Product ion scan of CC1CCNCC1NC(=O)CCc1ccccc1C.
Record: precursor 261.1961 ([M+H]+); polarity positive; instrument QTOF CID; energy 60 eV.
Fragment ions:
30-100%: m/z 77.039 91.055 98.097 105.070
5-30%: m/z 69.070 70.066 79.054 103.054 115.054 117.070 119.086
0-5%: m/z 68.049 82.065 83.073 93.069
CCS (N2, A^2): 161.4
